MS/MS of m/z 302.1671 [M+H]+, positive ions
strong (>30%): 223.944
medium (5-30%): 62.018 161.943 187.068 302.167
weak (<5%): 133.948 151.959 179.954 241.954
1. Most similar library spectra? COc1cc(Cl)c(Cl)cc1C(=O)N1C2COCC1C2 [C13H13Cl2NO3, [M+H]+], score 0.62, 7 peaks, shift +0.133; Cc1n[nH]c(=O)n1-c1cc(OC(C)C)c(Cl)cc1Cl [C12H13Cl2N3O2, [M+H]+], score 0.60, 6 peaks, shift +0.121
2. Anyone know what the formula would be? C14H21F2N3O2
3. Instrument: Orbitrap ID-X
4. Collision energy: NCE 15
